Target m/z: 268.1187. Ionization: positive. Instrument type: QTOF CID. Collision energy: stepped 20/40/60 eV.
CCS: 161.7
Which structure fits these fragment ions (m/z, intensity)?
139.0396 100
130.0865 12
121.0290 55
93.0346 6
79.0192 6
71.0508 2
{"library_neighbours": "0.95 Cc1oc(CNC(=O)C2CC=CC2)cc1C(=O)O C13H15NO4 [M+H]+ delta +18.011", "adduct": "[M+H]+", "candidate_formulas": "C13H17NO5 (+2.8 ppm), C6H15ClFN9 (-3.3 ppm), C11H22FNOS2 (-4.7 ppm), C13H18ClN3O (-9.0 ppm); 15 CHNOPSFCl formulas within 10 ppm", "formula": "C13H17NO5", "fragments": "139.0396 C7H7O3+; 130.0865 C6H12NO2+; 121.0290 C7H5O2+; 93.0346 C6H5O+; 79.0192 C5H3O+", "smiles": "C1CCC(C(=O)N(C)Cc2cc(C(=O)O)c(C)o2)O1"}
